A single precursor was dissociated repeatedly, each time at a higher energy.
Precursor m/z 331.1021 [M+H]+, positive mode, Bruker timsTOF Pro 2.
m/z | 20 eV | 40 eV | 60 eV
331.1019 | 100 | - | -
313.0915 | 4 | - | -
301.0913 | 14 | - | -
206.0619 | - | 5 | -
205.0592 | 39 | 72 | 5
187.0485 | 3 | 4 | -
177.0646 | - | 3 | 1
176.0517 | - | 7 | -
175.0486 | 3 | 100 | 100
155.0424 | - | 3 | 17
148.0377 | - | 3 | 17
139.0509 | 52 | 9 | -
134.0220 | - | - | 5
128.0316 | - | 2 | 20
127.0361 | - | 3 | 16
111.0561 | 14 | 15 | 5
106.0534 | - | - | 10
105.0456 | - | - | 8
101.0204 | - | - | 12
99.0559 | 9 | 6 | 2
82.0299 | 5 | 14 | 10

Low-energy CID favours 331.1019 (C13H14F3N4O3+), whereas high-energy CID favours 175.0486 (C7H6F3N2+).
Question: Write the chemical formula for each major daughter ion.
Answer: 301.0913 C12H12F3N4O2+, 205.0592 C8H8F3N2O+, 175.0486 C7H6F3N2+
Question: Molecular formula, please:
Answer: C13H13F3N4O3
Question: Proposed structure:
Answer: C(C(=O)N(C)c1ccon1)n1nc(C(F)(F)F)c2c1CCOC2
